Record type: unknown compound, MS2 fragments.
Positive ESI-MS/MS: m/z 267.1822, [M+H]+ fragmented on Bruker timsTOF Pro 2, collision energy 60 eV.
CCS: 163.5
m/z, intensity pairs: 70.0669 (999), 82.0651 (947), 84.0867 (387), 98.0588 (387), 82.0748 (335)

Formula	C13H22N4O2
Smiles	c1(C)c(OCC(=O)N2CCCC(N)C2)c(C)nn1C
Name	1-(3-aminopiperidin-1-yl)-2-[(1,3,5-trimethyl-1H-pyrazol-4-yl)oxy]ethan-1-one
